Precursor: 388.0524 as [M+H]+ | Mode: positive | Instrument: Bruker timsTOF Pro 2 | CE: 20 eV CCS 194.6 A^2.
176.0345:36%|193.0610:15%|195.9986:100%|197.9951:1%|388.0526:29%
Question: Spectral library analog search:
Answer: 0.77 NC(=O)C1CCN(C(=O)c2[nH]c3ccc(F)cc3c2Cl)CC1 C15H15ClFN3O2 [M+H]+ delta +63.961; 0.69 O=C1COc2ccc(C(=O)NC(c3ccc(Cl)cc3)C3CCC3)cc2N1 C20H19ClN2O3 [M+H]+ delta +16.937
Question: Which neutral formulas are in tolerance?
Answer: C18H14ClN3O3S (+1.8 ppm), C9H15F5N3O4PS (+2.6 ppm), C17H19Cl2NO3S (-3.0 ppm); 192 CHNOPSFCl formulas within 10 ppm
Question: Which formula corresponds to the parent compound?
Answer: C18H14ClN3O3S
Question: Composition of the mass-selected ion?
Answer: C18H15ClN3O3S+
Question: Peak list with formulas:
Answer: 195.9986 C9H7ClNS+; 193.0610 C9H9N2O3+; 176.0345 C9H6NO3+
Question: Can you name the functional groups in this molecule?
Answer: amide; lactam; benzene ring; thiazole; aryl chloride
Question: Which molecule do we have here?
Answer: N-[2-(5-chloro-1,3-benzothiazol-2-yl)ethyl]-3-oxo-3,4-dihydro-2H-1,4-benzoxazine-6-carboxamide
Question: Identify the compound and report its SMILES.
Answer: O=C1COc2ccc(C(=O)NCCc3nc4cc(Cl)ccc4s3)cc2N1
